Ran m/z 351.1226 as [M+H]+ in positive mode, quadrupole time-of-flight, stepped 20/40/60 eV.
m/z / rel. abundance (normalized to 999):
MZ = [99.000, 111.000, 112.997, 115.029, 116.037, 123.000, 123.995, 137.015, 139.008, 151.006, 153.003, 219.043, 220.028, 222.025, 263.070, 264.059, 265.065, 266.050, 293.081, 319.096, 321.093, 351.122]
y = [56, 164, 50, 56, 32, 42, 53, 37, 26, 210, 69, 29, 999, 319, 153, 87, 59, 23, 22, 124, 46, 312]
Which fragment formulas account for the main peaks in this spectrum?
263.070 C12H12ClN4O+, 220.028 C10H7ClN3O+, 111.000 C6H4Cl+
The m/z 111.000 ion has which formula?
C6H4Cl+
MolecularFormula:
C16H19ClN4O3
Elucidated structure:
COCC1CN(C(=O)c2nn(-c3cccc(Cl)c3)nc2C)CCO1
